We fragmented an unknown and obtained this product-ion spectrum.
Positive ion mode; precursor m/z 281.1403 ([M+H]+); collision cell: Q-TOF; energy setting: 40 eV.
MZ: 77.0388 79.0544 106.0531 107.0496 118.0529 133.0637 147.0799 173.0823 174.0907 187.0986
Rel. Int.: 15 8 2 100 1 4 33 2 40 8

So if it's [M+H]+, the molecule itself is 281.1403 - 1.0073 = 280.1330 Da.
Mass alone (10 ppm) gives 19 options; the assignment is C16H16N4O, error +2.2 ppm, RDBE 11.
Main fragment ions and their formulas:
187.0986 C10H11N4+, loss of C6H6O
107.0496 C7H7O+, loss of C9H10N4
79.0544 C6H7+, loss of C10H10N4O
77.0388 C6H5+, loss of C10H12N4O; phenyl
Possible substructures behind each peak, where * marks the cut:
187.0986 *CNc1cccc(-c2n[nH]c(C)n2)c1
107.0496 *Cc1cccc(O)c1
What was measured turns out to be Cc1nc(-c2cccc(NCc3cccc(O)c3)c2)n[nH]1, i.e. C16H16N4O.
